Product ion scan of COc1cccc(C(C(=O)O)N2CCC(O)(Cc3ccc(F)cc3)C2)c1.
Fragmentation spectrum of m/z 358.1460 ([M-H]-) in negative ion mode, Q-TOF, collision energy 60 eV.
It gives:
82.0297|53 "C4H4NO-" / 106.0417|164 "C7H6O-" / 109.0454|999 "C7H6F-" / 132.0456|27 "C8H6NO-" / 147.0806|20 "C10H11O-"
